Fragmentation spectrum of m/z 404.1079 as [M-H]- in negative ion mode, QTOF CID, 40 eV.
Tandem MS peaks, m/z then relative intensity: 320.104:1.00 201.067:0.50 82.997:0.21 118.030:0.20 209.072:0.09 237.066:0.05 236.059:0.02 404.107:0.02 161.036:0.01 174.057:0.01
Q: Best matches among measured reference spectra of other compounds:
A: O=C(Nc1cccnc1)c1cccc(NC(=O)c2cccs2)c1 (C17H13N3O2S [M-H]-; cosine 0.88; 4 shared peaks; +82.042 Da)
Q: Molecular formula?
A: C22H19N3O3S
Q: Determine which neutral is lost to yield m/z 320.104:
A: C4H4S
Q: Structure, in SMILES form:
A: O=C(Nc1cccc(C(=O)NC2CC2)c1)c1ccc(NC(=O)c2cccs2)cc1
